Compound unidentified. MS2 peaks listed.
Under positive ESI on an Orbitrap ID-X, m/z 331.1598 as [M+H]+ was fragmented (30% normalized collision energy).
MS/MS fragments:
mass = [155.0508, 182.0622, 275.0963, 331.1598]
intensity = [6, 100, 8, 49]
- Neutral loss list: C4H8 (butene) to 275.0963
- Formula: C17H22N4OS
- Structure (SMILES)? CC(C)c1nnc2sc(COc3ccc(C(C)(C)C)cc3)nn12
